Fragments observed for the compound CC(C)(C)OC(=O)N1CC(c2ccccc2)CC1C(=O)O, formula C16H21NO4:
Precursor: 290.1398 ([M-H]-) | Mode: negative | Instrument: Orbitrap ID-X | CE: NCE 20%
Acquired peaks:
INTENSE, > 30 % at m/z 290.1387 [C16H20NO4-].
MODERATE, 5–30 % at m/z 73.0652 [C4H9O-] 112.0033 [C4H2NO3-] 142.0865 [C7H12NO2-] 190.0863 [C11H12NO2-] 216.0655 [C12H10NO3-].
FAINT, ≤ 5 % at m/z 144.0810 [C10H10N-].
